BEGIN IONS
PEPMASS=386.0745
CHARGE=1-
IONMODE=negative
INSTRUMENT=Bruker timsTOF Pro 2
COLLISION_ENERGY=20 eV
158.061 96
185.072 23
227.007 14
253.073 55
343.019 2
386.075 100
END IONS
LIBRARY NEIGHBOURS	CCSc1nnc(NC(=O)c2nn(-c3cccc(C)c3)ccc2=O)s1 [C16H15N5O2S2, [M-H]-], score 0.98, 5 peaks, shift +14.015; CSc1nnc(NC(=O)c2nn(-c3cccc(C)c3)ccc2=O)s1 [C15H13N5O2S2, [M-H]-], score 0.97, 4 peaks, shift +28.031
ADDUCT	[M-H]-
NEUTRAL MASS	387.0824
CANDIDATE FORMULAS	C17H17N5O2S2 (-1.5 ppm), C13H20ClF2N3O4S (-3.4 ppm), C11H19F2N5O4S2 (-7.4 ppm); 165 CHNOPSFCl formulas within 10 ppm
FORMULA	C17H17N5O2S2
GROUPS	amide; thioether; benzene ring
SMILES	c1(C)cccc(-n2ccc(=O)c(C(=O)Nc3nnc(SCCC)s3)n2)c1
